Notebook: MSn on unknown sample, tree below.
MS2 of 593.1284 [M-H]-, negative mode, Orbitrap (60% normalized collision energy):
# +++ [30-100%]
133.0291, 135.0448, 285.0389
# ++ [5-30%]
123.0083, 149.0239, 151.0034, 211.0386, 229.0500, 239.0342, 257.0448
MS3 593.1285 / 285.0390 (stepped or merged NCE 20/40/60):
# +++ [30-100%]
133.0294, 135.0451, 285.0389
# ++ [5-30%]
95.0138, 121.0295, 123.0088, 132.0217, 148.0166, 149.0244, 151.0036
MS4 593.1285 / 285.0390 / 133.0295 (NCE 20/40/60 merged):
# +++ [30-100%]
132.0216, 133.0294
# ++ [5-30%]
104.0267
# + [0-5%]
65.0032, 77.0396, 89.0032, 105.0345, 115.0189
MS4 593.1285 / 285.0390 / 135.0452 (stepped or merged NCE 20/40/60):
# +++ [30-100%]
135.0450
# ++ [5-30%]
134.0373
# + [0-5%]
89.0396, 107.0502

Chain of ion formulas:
C30H25O13-, minus C15H16O7 gives C15H9O6-, minus C7H4O4 gives C8H5O2-
C30H25O13-, minus C15H16O7 gives C15H9O6-, minus C7H2O4 gives C8H7O2-
Question: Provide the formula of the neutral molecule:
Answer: C30H26O13
Question: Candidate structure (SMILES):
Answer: c1cc(O)c(O)cc1-c1cc(=O)c2ccc(OC3OC(COC(=O)C=Cc4ccc(O)cc4)C(O)C(O)C3O)c(O)c2o1
